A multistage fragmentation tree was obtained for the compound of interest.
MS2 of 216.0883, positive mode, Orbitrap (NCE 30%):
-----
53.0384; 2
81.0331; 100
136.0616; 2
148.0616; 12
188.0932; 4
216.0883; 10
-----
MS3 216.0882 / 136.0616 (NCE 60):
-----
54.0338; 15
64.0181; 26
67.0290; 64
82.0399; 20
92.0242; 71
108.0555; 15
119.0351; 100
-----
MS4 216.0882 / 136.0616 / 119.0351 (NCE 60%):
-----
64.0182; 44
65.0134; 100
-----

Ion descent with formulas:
C10H10N5O+, minus C5H4O gives C5H6N5+, minus H3N gives C5H3N4+
Q: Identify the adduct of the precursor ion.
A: [M+H]+
Q: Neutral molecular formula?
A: C10H9N5O
Q: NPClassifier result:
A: Alkaloids / Pseudoalkaloids / Purine alkaloids
Q: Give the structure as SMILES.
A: c1coc(CNc2ncnc3nc[nH]c23)c1
Q: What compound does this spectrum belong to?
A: kinetin
Q: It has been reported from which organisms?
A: Oryza sativa, Cocos nucifera
